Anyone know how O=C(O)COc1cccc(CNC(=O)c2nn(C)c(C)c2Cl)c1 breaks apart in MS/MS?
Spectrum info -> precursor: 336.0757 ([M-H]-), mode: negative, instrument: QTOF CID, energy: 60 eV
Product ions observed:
242.096/18; 198.065/40; 170.062/10; 148.040/94 [C8H6NO2-]; 120.046/100 [C7H6NO-]; 118.030/61 [C7H4NO-]; 106.042/11; 93.034/62 [C6H5O-]
